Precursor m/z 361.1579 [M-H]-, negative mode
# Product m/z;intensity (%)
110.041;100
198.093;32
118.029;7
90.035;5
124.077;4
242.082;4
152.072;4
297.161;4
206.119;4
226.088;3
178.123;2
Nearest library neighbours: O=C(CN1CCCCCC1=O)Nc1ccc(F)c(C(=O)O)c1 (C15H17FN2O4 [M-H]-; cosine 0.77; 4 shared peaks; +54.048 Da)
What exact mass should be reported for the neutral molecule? 362.1642
Candidate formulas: C19H23FN2O4 (+2.7 ppm), C16H28Cl2N4O (+3.2 ppm), C15H22N8OS (+4.0 ppm), C22H22N2O3 (+5.9 ppm), C14H26N4O5S (+7.7 ppm); 74 CHNOPSFCl formulas within 10 ppm
Formula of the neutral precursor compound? C19H23FN2O4
Which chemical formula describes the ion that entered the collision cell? C19H22FN2O4-
Fragmentation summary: 198.093 C10H13FNO2-, 118.029 C7H4NO-, 110.041 C6H5FN-
Deduced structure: O=C(O)c1ccc(F)c(NC(=O)C2CCCCC2C(=O)N2CCCC2)c1
Instrument: Bruker timsTOF Pro 2
Collision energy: 40 eV
Collision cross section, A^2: 186.8
